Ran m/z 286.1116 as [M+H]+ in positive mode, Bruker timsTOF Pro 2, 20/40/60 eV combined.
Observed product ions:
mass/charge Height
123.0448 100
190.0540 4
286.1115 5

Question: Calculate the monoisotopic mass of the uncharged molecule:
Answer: 285.1035
Question: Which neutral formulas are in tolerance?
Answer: C11H13F2N5O2 (+2.1 ppm), C13H19NO4S (+3.0 ppm), C9H18F2N3O3P (-3.7 ppm), C10H18ClF2N3O2 (-4.3 ppm), C14H12FN5O (+6.1 ppm); 25 CHNOPSFCl formulas within 10 ppm
Question: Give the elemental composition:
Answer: C13H19NO4S
Question: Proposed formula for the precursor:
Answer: C13H20NO4S+
Question: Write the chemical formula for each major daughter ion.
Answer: 190.0540 C7H12NO3S+; 123.0448 C7H7O2+
Question: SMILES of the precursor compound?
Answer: CC1CCN(C(=O)c2oc(C)cc2C)CCS1(=O)=O
Question: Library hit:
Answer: 4-(3,5-dimethylfuran-2-carbonyl)-7-methyl-1lambda6,4-thiazepane-1,1-dione
